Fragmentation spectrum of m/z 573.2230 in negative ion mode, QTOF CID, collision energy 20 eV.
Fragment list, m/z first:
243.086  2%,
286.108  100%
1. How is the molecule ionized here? [2M-H]-
2. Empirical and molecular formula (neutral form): C16H17NO4
3. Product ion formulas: 286.108 C16H16NO4-
